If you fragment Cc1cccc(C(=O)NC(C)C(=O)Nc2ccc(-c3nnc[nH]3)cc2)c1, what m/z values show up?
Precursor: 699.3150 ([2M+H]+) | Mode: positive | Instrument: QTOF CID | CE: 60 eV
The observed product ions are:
190.086 2 C11H12NO2+
162.091 37 C10H12NO+
161.083 75 C8H9N4+
119.049 100 C8H7O+
91.054 3 C7H7+
Ion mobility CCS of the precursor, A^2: 274.4
